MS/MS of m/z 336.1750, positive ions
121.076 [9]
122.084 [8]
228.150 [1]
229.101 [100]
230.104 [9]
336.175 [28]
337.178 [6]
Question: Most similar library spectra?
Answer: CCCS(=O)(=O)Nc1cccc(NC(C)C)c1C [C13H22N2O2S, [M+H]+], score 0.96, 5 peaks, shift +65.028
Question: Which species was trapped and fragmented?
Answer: [M+H]+
Question: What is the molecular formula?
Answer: C17H25N3O2S
Question: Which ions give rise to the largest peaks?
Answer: 229.101 C10H17N2O2S+; 122.084 C7H10N2+; 121.076 C7H9N2+
Question: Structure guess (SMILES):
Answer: Cc1c(NC2CCCC(C#N)C2)cccc1NS(=O)(=O)CCC
Question: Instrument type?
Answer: Bruker timsTOF Pro 2
Question: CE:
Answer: 20 eV
Question: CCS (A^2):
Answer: 186.1
